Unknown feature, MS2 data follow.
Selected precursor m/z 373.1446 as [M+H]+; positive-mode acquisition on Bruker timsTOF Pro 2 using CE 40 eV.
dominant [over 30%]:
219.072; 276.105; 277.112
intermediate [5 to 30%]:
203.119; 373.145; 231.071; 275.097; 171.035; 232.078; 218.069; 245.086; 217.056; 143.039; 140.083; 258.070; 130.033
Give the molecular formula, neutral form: C17H20N6O2S. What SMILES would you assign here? Cc1nc(CSc2nnc(N3CCOCC3)n2-c2ccccc2C)no1.
